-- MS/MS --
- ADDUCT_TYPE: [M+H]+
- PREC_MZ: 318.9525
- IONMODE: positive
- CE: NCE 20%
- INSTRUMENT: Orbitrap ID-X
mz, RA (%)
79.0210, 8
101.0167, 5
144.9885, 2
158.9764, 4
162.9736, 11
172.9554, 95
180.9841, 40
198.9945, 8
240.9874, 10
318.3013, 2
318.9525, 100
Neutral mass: 317.9455. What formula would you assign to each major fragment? 172.9554 C7H3Cl2O+, 158.9764 C7H5Cl2+, 101.0167 C3H5N2S+. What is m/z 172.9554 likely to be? C7H3Cl2O+. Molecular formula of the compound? C11H8Cl2N2OS2. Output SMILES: Cc1nnc(SCC(=O)c2ccc(Cl)c(Cl)c2)s1.
